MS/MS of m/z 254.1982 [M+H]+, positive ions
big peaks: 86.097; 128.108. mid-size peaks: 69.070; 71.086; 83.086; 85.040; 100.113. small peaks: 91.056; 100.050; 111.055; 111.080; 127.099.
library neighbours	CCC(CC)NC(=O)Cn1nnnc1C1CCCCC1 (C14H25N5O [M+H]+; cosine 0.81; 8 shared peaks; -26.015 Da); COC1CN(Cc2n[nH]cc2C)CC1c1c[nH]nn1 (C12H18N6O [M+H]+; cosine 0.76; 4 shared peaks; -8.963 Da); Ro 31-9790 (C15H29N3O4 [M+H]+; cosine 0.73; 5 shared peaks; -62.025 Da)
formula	C12H23N5O
fragments	128.108 C7H14NO+; 127.099 C5H11N4+; 111.080 C7H11O+; 100.113 C6H14N+; 86.097 C5H12N+; 71.086 C5H11+; 69.070 C5H9+
groups	amide
smiles	CC(C)C(C)NC(=O)Cn1nnnc1C(C)(C)C
instrument	Bruker timsTOF Pro 2
collision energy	40 eV
ccs	166.5
